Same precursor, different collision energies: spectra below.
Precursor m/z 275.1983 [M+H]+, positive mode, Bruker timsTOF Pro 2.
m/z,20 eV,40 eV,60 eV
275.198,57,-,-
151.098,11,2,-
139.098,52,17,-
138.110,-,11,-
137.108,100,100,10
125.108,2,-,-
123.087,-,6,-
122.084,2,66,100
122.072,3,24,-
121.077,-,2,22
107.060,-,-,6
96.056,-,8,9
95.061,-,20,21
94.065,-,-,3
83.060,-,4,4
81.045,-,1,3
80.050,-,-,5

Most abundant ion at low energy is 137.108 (C8H13N2+); at high energy it is 122.084 (C7H10N2+).
Fragments	151.098 C7H11N4+, 139.098 C6H11N4+, 137.108 C8H13N2+, 122.084 C7H10N2+, 122.072 C6H8N3+, 121.077 C7H9N2+, 95.061 C5H7N2+
Formula	C14H22N6
Smiles	CC(C)(C)c1n[nH]cc1CNC1CCc2ncnn2C1
